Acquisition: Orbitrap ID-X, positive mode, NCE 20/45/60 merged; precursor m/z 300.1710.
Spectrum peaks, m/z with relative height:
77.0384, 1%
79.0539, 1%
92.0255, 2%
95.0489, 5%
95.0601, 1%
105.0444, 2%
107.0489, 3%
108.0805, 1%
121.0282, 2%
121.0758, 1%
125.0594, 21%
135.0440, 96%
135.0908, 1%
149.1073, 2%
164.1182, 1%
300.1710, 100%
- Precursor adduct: [M+H]+
- From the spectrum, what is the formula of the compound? C17H21N3O2
- Tentative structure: COc1cccc(C(=O)N2CCCC(c3cncn3C)C2)c1
